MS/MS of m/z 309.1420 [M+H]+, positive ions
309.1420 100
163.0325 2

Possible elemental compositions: C19H20N2S (0.0 ppm), C13H19F3N2O3 (-0.2 ppm), C15H23ClF2O2 (-2.4 ppm), C10H20N4O7 (+4.9 ppm); 17 CHNOPSFCl formulas within 5 ppm
Identify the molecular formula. C19H20N2S
Molecular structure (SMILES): CC(C)C1CN2C(=NC1c1ccccc1)Sc1ccccc12
Which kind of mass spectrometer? Orbitrap ID-X
Which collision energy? 20% (normalized)
